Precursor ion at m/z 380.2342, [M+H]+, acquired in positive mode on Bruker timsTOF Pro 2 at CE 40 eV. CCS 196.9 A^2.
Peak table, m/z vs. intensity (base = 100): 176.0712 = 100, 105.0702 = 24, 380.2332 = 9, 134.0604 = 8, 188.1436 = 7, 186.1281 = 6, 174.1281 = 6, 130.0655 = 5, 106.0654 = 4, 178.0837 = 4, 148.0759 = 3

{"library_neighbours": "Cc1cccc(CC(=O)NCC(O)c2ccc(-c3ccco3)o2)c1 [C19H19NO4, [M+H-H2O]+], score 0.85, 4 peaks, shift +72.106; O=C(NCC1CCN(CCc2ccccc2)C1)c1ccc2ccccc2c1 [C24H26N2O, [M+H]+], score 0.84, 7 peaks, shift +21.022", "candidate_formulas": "C17H35Cl2N5 (-0.1 ppm), C22H34ClNO2 (-2.3 ppm), C23H29N3O2 (+2.5 ppm), C15H30F5N3O2 (+2.9 ppm), C19H35ClFNO3 (-5.3 ppm); 35 CHNOPSFCl formulas within 10 ppm", "formula": "C23H29N3O2", "smiles": "CC(=O)NCc1ccc(C(=O)NCC2CCN(CCc3ccccc3)C2)cc1"}
